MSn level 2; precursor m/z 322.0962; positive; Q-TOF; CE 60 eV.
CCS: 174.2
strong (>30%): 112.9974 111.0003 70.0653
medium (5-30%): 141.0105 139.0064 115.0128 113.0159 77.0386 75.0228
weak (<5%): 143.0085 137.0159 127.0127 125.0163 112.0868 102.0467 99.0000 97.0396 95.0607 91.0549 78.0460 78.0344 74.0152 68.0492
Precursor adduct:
[M+H]+
Suggest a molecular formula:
C15H16ClN3O3
In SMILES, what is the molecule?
O=C(CCOc1ccc(Cl)cc1)N1CCCC1c1ncon1
